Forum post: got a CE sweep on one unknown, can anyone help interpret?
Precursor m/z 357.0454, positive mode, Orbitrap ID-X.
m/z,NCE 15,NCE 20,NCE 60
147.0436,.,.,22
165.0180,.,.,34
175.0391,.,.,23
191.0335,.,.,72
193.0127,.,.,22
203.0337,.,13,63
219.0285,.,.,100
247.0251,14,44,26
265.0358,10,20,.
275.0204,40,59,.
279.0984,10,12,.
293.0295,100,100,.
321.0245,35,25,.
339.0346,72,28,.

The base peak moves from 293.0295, C13H9O8+, at the lowest energy to 219.0285, C11H7O5+, at the highest.
{"adduct": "[M+H]+", "formula": "C14H12O11", "class": "Benzene and substituted derivatives", "smiles": "O=C(O)CC(C(=O)O)C1c2c(cc(O)c(O)c2O)C(=O)OC1C(=O)O", "name": "(2R)-2-[(3S)-3-carboxy-5,6,7-trihydroxy-1-oxo-3,4-dihydro-1H-2-benzopyran-4-yl]butanedioic acid"}
